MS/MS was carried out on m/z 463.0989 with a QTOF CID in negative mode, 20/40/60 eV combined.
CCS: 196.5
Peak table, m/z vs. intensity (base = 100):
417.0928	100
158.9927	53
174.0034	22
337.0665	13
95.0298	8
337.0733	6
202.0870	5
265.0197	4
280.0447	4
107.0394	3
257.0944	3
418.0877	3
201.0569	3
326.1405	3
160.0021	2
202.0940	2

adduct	[M+HCOO]-
neutral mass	418.0999
precursor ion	C21H20FN2O7S-
fragments	417.0928 C20H18FN2O5S-; 337.0665 C15H14FN2O4S-; 174.0034 C6H5FNO2S-; 158.9927 C6H4FO2S-; 95.0298 C6H4F-
neutral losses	CH2O2 (formic acid from the adduct) to 417.0928
formula	C20H19FN2O5S
rdbe	12
groups	amide, methoxy, aniline nitrogen, sulfonamide, benzene ring, furan, aryl fluoride
smiles	COc1ccccc1N(CC(=O)NCc1ccco1)S(=O)(=O)c1ccc(F)cc1
name	N-[(furan-2-yl)methyl]-2-[N-(2-methoxyphenyl)-4-fluorobenzenesulfonamido]acetamide
